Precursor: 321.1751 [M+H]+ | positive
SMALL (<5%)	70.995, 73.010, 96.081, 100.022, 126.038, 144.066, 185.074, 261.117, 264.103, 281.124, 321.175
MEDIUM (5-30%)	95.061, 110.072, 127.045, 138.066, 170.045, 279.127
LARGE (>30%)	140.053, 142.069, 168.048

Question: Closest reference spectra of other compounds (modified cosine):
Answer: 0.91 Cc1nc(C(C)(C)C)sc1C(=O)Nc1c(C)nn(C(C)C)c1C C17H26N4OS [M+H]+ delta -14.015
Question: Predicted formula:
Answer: C16H24N4OS
Question: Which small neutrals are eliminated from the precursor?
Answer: C3H6 (propene) to 279.127
Question: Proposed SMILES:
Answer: Cc1nc(C(C)C)sc1C(=O)Nc1c(C)nn(C(C)C)c1C
Question: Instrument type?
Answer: Bruker timsTOF Pro 2
Question: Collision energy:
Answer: 40 eV
Question: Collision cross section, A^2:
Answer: 188.8
